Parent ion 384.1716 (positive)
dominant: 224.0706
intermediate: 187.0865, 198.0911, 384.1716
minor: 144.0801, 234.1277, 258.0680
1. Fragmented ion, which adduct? [M+H]+
2. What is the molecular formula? C24H21N3O2
3. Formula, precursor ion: C24H22N3O2+
4. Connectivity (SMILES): O=C(NCCc1c[nH]c2ccccc12)c1cc2occc2n1Cc1ccccc1
5. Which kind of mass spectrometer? Orbitrap ID-X
6. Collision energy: 15% (normalized)
